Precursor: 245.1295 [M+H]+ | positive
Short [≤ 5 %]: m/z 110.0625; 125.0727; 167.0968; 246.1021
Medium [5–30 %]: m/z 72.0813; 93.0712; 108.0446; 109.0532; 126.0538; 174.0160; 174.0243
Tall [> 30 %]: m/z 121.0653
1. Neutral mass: 244.1212
2. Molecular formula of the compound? C14H16N2O2
3. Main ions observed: 125.0727 C6H9N2O+; 121.0653 C8H9O+; 110.0625 C6H8NO+; 109.0532 C6H7NO+; 108.0446 C6H6NO+; 93.0712 C7H9+; 72.0813 C4H10N+
4. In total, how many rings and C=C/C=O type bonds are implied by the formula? 8
5. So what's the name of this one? 1-methyl-N-(4,5,6,7-tetrahydro-1-benzofuran-4-yl)-1H-pyrrole-2-carboxamide
6. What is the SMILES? Cn1cccc1C(=O)NC1CCCc2occc21
7. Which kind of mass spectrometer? Bruker timsTOF Pro 2
8. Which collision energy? 20 eV
9. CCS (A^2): 153.3
